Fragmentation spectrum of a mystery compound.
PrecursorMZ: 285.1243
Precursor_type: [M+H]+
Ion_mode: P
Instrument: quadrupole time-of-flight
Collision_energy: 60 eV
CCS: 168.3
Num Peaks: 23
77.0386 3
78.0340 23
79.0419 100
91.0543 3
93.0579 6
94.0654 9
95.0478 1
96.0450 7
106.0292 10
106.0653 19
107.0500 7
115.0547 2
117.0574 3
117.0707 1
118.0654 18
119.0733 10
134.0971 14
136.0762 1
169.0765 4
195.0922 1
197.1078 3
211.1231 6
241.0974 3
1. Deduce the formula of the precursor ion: C16H17N2O3+
2. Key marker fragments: 77.0386 = phenyl
3. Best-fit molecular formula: C16H16N2O3
4. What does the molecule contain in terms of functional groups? carboxylic acid; amide; benzene ring; pyridine
5. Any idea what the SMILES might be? CC(C)(C(=O)O)c1ccc(NC(=O)c2ccncc2)cc1
